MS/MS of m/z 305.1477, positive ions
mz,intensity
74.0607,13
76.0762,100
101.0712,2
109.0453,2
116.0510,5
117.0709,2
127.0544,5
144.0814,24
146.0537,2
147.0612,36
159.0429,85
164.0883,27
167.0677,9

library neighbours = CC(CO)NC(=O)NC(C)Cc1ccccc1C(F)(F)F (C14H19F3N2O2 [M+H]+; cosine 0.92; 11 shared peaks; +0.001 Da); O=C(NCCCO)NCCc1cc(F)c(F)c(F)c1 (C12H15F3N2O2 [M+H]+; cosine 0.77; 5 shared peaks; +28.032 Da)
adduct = [M+H]+
candidate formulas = C9H17FN8O3 (-1.1 ppm), C14H19F3N2O2 (+1.8 ppm), C10H21N6O3P (-2.8 ppm), C8H22ClFN6O3 (-7.1 ppm); 31 CHNOPSFCl formulas within 10 ppm
formula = C14H19F3N2O2
fragments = 76.0762 C3H10NO+, 74.0607 C3H8NO+
rdbe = 5
smiles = CC(Cc1ccccc1C(F)(F)F)NC(=O)N(C)CCO
instrument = Bruker timsTOF Pro 2
collision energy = 40 eV
ccs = 161.7
